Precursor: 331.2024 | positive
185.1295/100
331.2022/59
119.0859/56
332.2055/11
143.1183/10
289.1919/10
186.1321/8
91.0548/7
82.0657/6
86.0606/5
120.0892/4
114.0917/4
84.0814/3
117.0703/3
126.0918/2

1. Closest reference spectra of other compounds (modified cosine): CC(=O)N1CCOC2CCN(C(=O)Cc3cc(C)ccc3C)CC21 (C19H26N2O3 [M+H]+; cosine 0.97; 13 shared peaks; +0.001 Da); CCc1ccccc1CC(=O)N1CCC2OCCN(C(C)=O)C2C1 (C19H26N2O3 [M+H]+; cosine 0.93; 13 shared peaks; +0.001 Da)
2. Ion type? [M+H]+
3. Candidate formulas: C19H26N2O3 (+2.4 ppm), C9H24F2N8O3 (+3.6 ppm), C13H27N6O2P (+5.5 ppm), C14H24F2N6O (-8.6 ppm); 26 CHNOPSFCl formulas within 10 ppm
4. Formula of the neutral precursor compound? C19H26N2O3
5. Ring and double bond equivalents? 8
6. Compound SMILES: CC(=O)N1CCOC2CCN(C(=O)Cc3c(C)cccc3C)CC21
7. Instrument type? Bruker timsTOF Pro 2
8. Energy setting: stepped 20/40/60 eV
9. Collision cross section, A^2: 177.5
